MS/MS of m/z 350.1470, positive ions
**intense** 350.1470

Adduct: [M+Na]+
Neutral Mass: 327.1583
Formula: C18H21N3O3
Rdbe: 10
Instrument: Orbitrap ID-X
Collision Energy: NCE 20
